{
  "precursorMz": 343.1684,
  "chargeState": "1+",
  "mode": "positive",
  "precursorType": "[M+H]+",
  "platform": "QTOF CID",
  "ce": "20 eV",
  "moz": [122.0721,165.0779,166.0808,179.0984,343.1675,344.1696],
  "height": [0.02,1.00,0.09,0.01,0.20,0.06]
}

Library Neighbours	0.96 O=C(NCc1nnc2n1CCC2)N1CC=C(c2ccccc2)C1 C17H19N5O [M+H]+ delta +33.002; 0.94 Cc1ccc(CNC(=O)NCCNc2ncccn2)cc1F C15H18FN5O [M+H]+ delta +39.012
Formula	C17H19FN6O
Fragments	165.0779 C7H9N4O+
Groups	nitrile, urea, benzene ring, aryl fluoride
Smiles	C(=O)(NCc1nnc2n1CCC2)N(CC)Cc1ccc(C#N)cc1F
